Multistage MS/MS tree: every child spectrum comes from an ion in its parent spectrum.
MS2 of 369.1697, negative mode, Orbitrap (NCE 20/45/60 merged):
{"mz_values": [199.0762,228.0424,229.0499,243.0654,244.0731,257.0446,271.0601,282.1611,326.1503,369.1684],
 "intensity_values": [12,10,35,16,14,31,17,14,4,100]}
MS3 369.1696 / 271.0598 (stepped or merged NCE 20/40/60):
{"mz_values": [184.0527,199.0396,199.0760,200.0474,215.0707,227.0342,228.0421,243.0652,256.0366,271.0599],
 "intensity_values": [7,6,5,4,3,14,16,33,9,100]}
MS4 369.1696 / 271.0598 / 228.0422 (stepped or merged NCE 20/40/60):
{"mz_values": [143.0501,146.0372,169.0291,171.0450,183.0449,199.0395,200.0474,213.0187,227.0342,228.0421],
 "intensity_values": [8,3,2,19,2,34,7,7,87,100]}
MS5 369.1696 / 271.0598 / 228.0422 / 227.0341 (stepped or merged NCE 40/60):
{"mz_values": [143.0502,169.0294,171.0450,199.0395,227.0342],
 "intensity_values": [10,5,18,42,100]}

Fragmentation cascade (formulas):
C22H25O5-, minus C7H14 gives C15H11O5-, minus C2H3O gives C13H8O4-, minus H gives C13H7O4-
So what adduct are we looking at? [M-H]-. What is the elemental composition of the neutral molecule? C22H26O5. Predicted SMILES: COC1=C(C)C(=O)c2c(cc(O)c3c2OC(C)C3(C)CCC=C(C)C)C1=O. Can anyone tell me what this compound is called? Furaquinocin C.
